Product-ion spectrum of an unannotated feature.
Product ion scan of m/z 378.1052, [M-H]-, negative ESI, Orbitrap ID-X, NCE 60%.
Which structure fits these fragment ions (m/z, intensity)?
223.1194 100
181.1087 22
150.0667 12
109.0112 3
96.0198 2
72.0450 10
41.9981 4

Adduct [M-H]- -> M = 378.1052 + 1.0073 = 379.1125 Da
Elemental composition C16H21N5O2S2 (-3.1 ppm, RDBE 9), picked from 64 formulas within 5 ppm.
Peak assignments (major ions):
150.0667 C7H8N3O-, loss of C9H12N2OS2
72.0450 C3H6NO-, loss of C13H14N4OS2
41.9981 CNO-, loss of C15H20N4OS2; cyanate
These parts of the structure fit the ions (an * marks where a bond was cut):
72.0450 *N(C)C(C)=O
Conclusion: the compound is c1(C)ccsc1-c1nsc(NC(=O)N2CCC(N(C)C(C)=O)CC2)n1, formula C16H21N5O2S2.
